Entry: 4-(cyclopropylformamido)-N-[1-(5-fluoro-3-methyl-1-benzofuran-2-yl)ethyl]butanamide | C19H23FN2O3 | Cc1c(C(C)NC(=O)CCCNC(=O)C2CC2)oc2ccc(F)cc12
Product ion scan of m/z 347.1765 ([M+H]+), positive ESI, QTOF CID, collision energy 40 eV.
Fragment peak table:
177.072;100 (C11H10FO+)
149.040;9 (C9H6FO+)
149.077;7 (C10H10F+)
109.045;4 (C7H6F+)
162.048;3 (C10H7FO+)
CCS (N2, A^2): 191.1
